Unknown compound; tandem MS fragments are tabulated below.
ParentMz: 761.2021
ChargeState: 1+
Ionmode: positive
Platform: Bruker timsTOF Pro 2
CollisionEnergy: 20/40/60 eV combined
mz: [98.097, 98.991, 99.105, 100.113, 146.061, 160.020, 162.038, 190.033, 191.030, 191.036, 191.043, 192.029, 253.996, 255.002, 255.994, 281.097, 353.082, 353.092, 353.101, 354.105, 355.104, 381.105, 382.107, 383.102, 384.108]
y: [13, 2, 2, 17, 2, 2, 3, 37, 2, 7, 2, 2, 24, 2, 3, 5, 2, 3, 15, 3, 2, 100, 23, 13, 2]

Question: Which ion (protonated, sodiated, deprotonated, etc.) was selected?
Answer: [2M+H]+
Question: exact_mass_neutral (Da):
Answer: 380.0977
Question: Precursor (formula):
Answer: C32H41N8O6S4+
Question: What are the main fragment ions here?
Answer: 381.105 C16H21N4O3S2+; 190.033 C10H8NOS+; 162.038 C9H8NS+; 100.113 C6H14N+; 98.097 C6H12N+
Question: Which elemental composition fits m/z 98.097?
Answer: C6H12N+
Question: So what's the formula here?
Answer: C16H20N4O3S2
Question: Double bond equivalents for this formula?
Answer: 9
Question: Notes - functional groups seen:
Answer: amide, sulfonamide, benzene ring, piperidine
Question: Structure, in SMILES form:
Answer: Cc1nnsc1C(=O)Nc1ccc(S(=O)(=O)N2CCC(C)CC2)cc1
Question: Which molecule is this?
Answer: 4-methyl-N-{4-[(4-methylpiperidin-1-yl)sulfonyl]phenyl}-1,2,3-thiadiazole-5-carboxamide
